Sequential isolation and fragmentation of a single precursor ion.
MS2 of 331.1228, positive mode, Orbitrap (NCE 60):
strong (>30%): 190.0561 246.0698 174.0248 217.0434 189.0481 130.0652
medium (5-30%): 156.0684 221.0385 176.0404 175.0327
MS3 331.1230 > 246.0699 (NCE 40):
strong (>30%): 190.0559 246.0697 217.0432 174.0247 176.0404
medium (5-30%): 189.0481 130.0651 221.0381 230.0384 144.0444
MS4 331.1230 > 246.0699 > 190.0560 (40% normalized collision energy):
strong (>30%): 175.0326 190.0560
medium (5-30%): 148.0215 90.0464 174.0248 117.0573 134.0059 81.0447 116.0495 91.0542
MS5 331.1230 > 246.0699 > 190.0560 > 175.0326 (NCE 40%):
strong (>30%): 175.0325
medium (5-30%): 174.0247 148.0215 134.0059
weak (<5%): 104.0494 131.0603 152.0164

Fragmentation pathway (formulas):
C16H19N4O2S+ -(C4H7NO)-> C12H12N3OS+ -(C2H2NO)-> C10H10N2S+ -(CH3)-> C9H7N2S+
By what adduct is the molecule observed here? [M+H]+
Q: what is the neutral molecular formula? C16H18N4O2S
Structural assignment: C=CCNC(=O)CNC(=O)c1cccc(-n2ccnc2SC)c1
